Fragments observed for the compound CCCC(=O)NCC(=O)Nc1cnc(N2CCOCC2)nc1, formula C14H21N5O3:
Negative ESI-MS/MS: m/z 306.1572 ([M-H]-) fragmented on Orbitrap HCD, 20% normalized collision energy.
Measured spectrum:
# >30%
306.155 [C14H20N5O3-], 236.113 [C10H14N5O2-]
# 5-30%
126.055 [C6H8NO2-], 179.092 [C8H11N4O-]
